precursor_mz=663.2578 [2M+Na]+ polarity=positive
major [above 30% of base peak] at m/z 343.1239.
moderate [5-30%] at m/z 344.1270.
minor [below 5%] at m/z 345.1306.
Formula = C17H18F2N2O2
Rdbe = 9
Instrument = Bruker timsTOF Pro 2
Collision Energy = 40 eV
Ccs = 241.7
